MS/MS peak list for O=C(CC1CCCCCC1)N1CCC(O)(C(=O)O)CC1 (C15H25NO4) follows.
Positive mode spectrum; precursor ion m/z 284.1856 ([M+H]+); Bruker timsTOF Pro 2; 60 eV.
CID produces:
80.050|19 "C5H6N+";81.034|15 "C5H5O+";82.066|90 "C5H8N+";83.050|39 "C5H7O+";99.045|46 "C5H7O2+";100.076|14 "C5H10NO+";110.061|100 "C6H8NO+";146.083|12 "C6H12NO3+"
